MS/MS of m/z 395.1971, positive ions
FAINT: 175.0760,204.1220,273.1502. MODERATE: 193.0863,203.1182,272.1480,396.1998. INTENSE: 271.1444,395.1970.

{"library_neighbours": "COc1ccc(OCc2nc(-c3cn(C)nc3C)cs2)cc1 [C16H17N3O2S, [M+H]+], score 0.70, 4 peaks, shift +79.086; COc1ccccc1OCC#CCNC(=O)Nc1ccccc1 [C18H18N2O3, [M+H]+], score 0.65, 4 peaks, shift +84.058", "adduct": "[M+H]+", "formula": "C23H26N2O4", "smiles": "COc1ccc(OCCCC(=O)N2CCC(c3nc4ccccc4o3)CC2)cc1", "instrument": "Bruker timsTOF Pro 2", "collision_energy": "20 eV", "ccs": "202.1"}
